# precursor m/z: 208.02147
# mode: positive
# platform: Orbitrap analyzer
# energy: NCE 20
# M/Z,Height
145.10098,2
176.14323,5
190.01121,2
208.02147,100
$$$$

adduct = [M+H]+
neutral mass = 207.0143
formula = C7H4F3NO3
smiles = O=C(O)c1ccc(C(F)(F)F)[nH]c1=O
